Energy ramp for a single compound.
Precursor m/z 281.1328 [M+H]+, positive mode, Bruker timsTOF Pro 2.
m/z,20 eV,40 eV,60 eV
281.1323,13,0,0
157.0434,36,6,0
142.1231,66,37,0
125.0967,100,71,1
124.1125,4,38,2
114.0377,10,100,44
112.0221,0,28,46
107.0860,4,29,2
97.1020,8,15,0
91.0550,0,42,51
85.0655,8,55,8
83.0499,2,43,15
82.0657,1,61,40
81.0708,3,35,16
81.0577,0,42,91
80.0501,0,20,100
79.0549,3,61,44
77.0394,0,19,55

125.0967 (C8H13O+) dominates at low energy and 80.0501 (C5H6N+) at high energy.
What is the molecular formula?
C14H20N2O2S
Report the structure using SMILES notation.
Cc1cscc1NC(=O)NC1(C2CCCCO2)CC1
What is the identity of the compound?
1-(4-methylthiophen-3-yl)-3-[1-(oxan-2-yl)cyclopropyl]urea
